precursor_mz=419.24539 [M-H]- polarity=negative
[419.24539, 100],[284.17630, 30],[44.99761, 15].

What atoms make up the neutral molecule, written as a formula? C25H32N4O2
Ion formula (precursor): C25H31N4O2-
In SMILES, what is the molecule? C(CNC(=O)CC1CCN(C(=O)c2[nH]c(C)c(C)c2C)CC1)c1c[nH]c2ccccc12
MS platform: Orbitrap ID-X
Which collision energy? 20% (normalized)
